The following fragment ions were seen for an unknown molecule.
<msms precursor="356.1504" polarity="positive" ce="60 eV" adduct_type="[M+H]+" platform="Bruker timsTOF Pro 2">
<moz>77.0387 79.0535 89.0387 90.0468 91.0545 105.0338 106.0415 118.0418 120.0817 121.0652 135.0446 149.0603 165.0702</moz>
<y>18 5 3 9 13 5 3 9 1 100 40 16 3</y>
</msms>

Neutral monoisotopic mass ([M+H]+): 356.1504 - 1.0073 = 355.1431 Da
Tolerance 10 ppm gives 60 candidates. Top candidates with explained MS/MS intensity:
C20H21NO5 +3.2 ppm, 98%
C18H18FN5O2 -3.7 ppm, 98%
C9H20F2N9O2P -4.1 ppm, 98%
C19H22N3O2P -5.2 ppm, 98%
C14H22N5O4P +6.1 ppm, 97%
Rather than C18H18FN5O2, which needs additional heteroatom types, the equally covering C20H21NO5 is selected (+3.2 ppm, RDBE 11).
Going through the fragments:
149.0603 C9H9O2+, loss of C11H13NO3
135.0446 C8H7O2+, loss of C12H15NO3; methylenedioxybenzyl or methoxybenzoyl
121.0652 C8H9O+, loss of C12H13NO4
91.0545 C7H7+, loss of C13H15NO5; benzyl/tropylium
77.0387 C6H5+, loss of C14H17NO5; phenyl
Structural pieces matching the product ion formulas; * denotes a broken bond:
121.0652 *Cc1ccc(C(*)=O)cc1
91.0545 *Cc1ccc(*)cc1
77.0387 *c1ccc(*)cc1
This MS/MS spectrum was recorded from COC(=O)c1ccc(CN(C)C(=O)CCc2ccc3c(c2)OCO3)cc1, which has the formula C20H21NO5.
